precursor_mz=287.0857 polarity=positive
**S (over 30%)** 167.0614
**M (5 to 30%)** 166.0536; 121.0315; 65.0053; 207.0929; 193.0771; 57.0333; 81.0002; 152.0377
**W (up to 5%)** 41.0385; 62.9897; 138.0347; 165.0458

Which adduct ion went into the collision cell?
[M+H]+
Best-fit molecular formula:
C12H15FN2O3S
Major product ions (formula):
207.0929 C11H12FN2O+; 193.0771 C10H10FN2O+; 167.0614 C8H8FN2O+; 121.0315 C4H9O2S+; 65.0053 CH5OS+
Groups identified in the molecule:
sulfone, benzene ring, aryl fluoride
Identify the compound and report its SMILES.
CC(CS(C)(=O)=O)N(C)c1nc2c(F)cccc2o1
MS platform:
Orbitrap ID-X
Which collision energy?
NCE 45%
